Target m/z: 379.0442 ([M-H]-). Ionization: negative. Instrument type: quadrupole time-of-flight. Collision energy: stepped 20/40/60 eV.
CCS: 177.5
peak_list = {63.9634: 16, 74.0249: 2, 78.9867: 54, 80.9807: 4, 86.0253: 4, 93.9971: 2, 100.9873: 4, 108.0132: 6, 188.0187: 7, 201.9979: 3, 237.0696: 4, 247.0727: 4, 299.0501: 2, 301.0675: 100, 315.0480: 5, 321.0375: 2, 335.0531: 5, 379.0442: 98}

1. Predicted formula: C13H17FN2O6S2
2. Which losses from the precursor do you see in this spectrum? CO2 (carbon dioxide) to 335.0531
3. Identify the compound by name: 2-(N-{[4-(5-fluorothiophene-2-carbonyl)morpholin-2-yl]methyl}methanesulfonamido)acetic acid
4. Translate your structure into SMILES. CS(=O)(=O)N(CC(=O)O)CC1CN(C(=O)c2ccc(F)s2)CCO1
